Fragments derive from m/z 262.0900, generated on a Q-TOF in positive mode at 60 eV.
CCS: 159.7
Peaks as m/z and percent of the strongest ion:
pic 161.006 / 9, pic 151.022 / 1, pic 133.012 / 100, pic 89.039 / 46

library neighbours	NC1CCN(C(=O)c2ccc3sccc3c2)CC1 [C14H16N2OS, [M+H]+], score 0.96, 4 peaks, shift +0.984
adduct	[M+H]+
formula	C14H15NO2S
fragments	161.006 C9H5OS+; 133.012 C8H5S+
smiles	O=C(c1ccc2sccc2c1)N1CCC(O)CC1
